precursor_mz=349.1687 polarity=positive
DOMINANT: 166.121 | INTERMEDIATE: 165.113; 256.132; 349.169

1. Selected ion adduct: [M+H]+
2. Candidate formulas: C17H24N4O2S (-1.6 ppm), C12H24F4N4OS (+2.1 ppm), C25H20N2 (-3.5 ppm), C10H24N10S2 (-3.6 ppm), C12H27F3N4S2 (-4.3 ppm); 28 CHNOPSFCl formulas within 5 ppm
3. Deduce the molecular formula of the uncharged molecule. C17H24N4O2S
4. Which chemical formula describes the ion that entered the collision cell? C17H25N4O2S+
5. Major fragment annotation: 166.121 C8H14N4+; 165.113 C8H13N4+
6. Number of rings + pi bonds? 8
7. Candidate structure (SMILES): Cc1cc(C)c(S(=O)(=O)Nc2c(C)nc(N(C)C)nc2C)cc1C
8. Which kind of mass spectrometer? Orbitrap ID-X
9. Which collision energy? NCE 30%
